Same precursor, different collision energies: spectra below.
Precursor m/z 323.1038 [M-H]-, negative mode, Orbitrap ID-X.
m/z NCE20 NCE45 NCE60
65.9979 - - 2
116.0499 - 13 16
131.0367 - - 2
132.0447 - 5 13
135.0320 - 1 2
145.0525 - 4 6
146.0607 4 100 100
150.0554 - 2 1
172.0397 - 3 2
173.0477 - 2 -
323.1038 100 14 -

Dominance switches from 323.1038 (C18H15N2O4-) to 146.0607 (C9H8NO-) across the collision energy range.
{"fragments": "146.0607 C9H8NO-, 132.0447 C8H6NO-, 116.0499 C8H6N-", "formula": "C18H16N2O4", "smiles": "COC(=O)c1cccc(NC(=O)Cc2noc3ccc(C)cc23)c1"}
